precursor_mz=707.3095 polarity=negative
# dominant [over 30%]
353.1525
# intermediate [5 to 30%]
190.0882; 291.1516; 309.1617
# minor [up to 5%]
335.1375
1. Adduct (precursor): [2M-H]-
2. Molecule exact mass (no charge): 354.1580
3. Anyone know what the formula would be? C20H22N2O4
4. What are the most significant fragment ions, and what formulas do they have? 353.1525 C20H21N2O4-; 291.1516 C19H19N2O-; 190.0882 C11H12NO2-
5. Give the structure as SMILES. CC(C)(C)c1ccc(O)c(NC(=O)c2cccc(N3CCOC3=O)c2)c1
6. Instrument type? Bruker timsTOF Pro 2
7. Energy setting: 60 eV
8. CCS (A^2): 266.5
